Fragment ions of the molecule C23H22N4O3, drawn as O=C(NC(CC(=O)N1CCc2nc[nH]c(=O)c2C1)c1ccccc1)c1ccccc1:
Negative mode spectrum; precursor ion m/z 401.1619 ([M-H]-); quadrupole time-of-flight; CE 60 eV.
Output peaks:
# Product m/z|Intensity
150.0669|12
148.0521|6
123.0565|9
121.0407|100
120.0455|3
Ion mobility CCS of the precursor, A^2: 196.9
